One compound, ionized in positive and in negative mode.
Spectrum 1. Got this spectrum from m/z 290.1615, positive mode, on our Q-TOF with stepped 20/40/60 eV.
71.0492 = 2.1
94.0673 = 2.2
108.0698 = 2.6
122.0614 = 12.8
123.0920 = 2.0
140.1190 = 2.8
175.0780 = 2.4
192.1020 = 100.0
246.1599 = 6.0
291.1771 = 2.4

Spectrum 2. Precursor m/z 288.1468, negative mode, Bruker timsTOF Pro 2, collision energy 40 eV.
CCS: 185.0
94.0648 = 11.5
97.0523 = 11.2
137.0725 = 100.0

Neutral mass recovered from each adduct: 289.1542 from 290.1615 as [M+H]+, 289.1541 from 288.1468 as [M-H]-.
{"formula": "C14H19N5O2", "fragments": "from the [M+H]+ precursor, 122.0614 C7H8NO+", "smiles": "Cc1cc(C(=O)NCc2nnc[nH]2)c(C)n1C1CCOC1"}
